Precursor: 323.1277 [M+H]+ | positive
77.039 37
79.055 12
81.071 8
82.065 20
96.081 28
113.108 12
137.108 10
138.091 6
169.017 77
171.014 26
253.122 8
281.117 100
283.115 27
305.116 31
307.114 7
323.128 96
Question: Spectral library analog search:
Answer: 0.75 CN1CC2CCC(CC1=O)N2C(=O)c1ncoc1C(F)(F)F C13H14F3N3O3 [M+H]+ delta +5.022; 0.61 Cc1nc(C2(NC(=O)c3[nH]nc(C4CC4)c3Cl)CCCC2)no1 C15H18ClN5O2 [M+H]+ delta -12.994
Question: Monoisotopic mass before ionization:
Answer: 322.1197
Question: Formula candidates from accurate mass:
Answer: C15H19ClN4O2 (+2.4 ppm), C17H19FO5 (-3.8 ppm), C8H13F3N10O (-6.7 ppm); 58 CHNOPSFCl formulas within 10 ppm
Question: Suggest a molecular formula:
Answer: C15H19ClN4O2
Question: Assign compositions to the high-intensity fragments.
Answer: 281.117 C13H18ClN4O+; 169.017 C7H6ClN2O+; 77.039 C6H5+
Question: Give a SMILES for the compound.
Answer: CN1CC2CCC(CC1=O)N2C(=O)c1[nH]nc(C2CC2)c1Cl
Question: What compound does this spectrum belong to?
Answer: (6R)-9-(4-chloro-3-cyclopropyl-1H-pyrazole-5-carbonyl)-3-methyl-3,9-diazabicyclo[4.2.1]nonan-4-one
Question: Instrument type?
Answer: Bruker timsTOF Pro 2
Question: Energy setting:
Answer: 20/40/60 eV combined
Question: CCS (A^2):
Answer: 172.9
